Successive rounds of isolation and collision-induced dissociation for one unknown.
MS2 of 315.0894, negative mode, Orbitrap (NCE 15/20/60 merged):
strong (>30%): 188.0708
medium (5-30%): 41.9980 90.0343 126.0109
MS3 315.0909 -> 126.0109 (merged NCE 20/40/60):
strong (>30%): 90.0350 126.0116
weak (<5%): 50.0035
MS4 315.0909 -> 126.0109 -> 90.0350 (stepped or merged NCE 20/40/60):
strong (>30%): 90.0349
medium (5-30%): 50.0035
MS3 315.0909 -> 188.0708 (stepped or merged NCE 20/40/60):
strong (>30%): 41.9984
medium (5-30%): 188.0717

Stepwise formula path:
C17H16ClN2O2- -(C11H11NO2)-> C6H5ClN- -(ClH)-> C6H4N-
C17H16ClN2O2- -(C6H6ClN)-> C11H10NO2-
- Which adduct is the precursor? [M-H]-
- Assigned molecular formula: C17H17ClN2O2
- Output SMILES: O=C(NCC1(O)CCc2ccccc21)Nc1ccccc1Cl
